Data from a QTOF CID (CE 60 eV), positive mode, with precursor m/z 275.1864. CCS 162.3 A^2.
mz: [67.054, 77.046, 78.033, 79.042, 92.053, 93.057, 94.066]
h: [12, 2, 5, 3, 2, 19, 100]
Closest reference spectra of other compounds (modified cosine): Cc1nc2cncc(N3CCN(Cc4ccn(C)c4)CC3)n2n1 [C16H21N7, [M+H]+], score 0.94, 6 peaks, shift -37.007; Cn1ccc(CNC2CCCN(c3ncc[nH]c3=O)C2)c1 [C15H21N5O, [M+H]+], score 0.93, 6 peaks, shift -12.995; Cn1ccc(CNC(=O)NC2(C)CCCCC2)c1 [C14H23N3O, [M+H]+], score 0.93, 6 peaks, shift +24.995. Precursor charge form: [M+H]+. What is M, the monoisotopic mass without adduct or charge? 274.1794. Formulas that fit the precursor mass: C15H30S2 (+0.8 ppm), C15H22N4O (-0.9 ppm), C10H22F4N4 (+3.9 ppm), C13H27N2O2P (-6.9 ppm); 9 CHNOPSFCl formulas within 10 ppm. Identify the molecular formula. C15H22N4O. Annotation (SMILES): Cn1ccc(CNC2CCCOC2c2nccn2C)c1.
